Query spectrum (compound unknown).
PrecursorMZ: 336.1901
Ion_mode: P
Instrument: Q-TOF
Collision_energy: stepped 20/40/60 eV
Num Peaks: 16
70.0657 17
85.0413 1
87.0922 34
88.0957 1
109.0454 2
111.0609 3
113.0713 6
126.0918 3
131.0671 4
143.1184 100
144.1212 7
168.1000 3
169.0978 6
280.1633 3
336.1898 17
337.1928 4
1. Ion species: [M+H]+
2. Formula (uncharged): C15H24F3N3O2
3. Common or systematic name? 3-(1-propanoylpyrrolidin-3-yl)-1-[3-(trifluoromethyl)cyclohexyl]urea
4. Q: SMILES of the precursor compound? CCC(=O)N1CCC(NC(=O)NC2CCCC(C(F)(F)F)C2)C1
